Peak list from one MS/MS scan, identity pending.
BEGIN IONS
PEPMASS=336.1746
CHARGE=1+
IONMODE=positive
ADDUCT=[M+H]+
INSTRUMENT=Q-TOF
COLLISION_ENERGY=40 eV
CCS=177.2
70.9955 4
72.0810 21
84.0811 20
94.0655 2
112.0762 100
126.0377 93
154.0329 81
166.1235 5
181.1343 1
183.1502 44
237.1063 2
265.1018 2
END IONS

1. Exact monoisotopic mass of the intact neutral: 335.1667
2. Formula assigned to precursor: C17H26N3O2S+
3. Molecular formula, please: C17H25N3O2S
4. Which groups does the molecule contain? amide; piperidine; pyrrolidine; thiazole
5. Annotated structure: CCc1nc(CC(=O)N2CCC(C(=O)N3CCCC3)CC2)cs1
